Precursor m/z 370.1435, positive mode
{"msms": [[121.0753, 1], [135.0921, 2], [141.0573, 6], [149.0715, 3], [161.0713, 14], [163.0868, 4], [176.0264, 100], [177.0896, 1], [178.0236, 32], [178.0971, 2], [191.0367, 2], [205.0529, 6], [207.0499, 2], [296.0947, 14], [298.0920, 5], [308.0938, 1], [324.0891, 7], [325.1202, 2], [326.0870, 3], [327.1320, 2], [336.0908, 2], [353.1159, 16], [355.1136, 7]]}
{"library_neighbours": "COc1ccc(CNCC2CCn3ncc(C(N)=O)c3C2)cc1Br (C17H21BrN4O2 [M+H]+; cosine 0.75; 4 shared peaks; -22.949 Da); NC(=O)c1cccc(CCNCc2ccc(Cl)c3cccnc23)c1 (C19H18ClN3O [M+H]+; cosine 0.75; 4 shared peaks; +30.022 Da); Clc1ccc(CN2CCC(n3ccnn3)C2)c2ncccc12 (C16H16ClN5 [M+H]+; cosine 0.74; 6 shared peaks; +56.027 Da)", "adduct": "[M+H]+", "neutral_mass": "369.1356", "formula": "C19H20ClN5O", "smiles": "NC(=O)c1cnn2c1CC(CNCc1cc(Cl)cc3cccnc13)CC2", "instrument": "Bruker timsTOF Pro 2", "collision_energy": "40 eV", "ccs": "182.4"}
